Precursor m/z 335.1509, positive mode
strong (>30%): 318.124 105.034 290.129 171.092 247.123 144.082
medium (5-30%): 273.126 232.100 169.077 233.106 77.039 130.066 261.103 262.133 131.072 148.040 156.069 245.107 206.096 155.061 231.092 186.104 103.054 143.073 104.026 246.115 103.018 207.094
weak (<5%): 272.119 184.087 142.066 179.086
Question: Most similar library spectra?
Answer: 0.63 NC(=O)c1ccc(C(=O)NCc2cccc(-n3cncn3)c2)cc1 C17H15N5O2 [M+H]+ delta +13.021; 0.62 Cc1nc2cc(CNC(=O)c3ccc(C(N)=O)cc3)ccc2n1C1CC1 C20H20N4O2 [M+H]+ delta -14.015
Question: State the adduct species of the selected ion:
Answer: [M+H]+
Question: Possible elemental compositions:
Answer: C19H18N4O2 (+1.9 ppm), C14H19ClN8 (+4.5 ppm), C13H23ClN4O4 (+8.5 ppm); 57 CHNOPSFCl formulas within 10 ppm
Question: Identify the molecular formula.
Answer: C19H18N4O2
Question: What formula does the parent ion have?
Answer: C19H19N4O2+
Question: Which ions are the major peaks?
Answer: 318.124 C19H16N3O2+, 290.129 C18H16N3O+, 105.034 C7H5O+
Question: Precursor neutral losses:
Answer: H3N (ammonia) to 318.124; CH3NO (formamide (or NH3 + CO)) to 290.129
Question: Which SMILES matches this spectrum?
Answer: Cn1cc(-c2cccc(CNC(=O)c3ccc(C(N)=O)cc3)c2)cn1
Question: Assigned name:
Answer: N1-{[3-(1-methyl-1H-pyrazol-4-yl)phenyl]methyl}benzene-1,4-dicarboxamide
Question: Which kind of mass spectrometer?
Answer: Bruker timsTOF Pro 2
Question: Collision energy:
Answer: 40 eV
Question: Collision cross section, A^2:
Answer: 173.9
